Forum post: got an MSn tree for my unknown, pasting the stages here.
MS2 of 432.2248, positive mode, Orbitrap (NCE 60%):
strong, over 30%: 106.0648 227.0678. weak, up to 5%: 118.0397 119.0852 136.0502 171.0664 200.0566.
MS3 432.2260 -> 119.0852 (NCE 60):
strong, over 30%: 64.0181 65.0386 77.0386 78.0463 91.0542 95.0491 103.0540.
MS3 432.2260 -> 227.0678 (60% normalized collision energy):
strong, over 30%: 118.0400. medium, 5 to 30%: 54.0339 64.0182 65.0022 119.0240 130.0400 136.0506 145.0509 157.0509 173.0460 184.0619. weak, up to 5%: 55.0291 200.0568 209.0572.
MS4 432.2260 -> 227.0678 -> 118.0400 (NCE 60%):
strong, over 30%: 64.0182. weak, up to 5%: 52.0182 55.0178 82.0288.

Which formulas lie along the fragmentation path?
C22H26N9O+ -(C12H19N3)-> C10H7N6O+ -(C4H3N3O)-> C6H4N3+
Q: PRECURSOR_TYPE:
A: [M+H]+
Q: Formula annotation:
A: C22H25N9O
Q: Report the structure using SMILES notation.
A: CN1CCN(Cc2ccc(NC(=O)c3[nH]ncc3Nc3ncnc4[nH]ccc34)cc2)CC1
